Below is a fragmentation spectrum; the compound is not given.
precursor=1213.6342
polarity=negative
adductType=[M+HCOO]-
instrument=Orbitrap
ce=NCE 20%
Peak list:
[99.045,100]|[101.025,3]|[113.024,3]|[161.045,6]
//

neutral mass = 1168.6393
formula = C60H96O22
rdbe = 13
smiles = O(C1CC(OC)C(OC2CC(OC)C(OC3CC(OC)C(OC4OC(CO)C(O)C(O)C4O)C(C)O3)C(C)O2)C(C)O1)C1C(C)OC(OC2CCC3(C)C(=CCC4C3CC(OC(=O)C(C)=CC)C3(C)C(C(C)=O)CCC43O)C2)CC1OC
name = Hoodigoside I
reported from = Hoodia gordonii
